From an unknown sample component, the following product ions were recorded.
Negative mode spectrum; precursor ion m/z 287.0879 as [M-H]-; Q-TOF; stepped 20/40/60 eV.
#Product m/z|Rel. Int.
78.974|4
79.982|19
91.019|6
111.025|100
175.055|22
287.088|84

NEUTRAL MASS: 288.0944
PRECURSOR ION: C12H16FN2O3S-
FRAGMENTS: 175.055 C6H11N2O2S-, 111.025 C6H4FO-, 79.982 H2NO2S-
FORMULA: C12H17FN2O3S
RDBE: 5
GROUPS: tertiary amine; sulfonamide; benzene ring; pyrrolidine; aryl fluoride
SMILES: NS(=O)(=O)C1CCN(CCOc2ccc(F)cc2)C1
